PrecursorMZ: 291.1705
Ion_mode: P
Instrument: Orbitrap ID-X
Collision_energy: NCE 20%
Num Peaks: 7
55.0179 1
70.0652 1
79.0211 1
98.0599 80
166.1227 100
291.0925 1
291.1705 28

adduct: [M+H]+
candidate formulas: C16H22N2O3 (+0.6 ppm), C14H24F2N2S (+1.4 ppm), C13H23FN2O4 (-3.3 ppm), C11H23ClN6O (+3.6 ppm); 6 CHNOPSFCl formulas within 5 ppm
formula: C16H22N2O3
precursor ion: C16H23N2O3+
fragments: 166.1227 C10H16NO+; 98.0599 C5H8NO+
smiles: COc1cc(C)c(NC(=O)C2CCCC(=O)N2)c(C)c1C
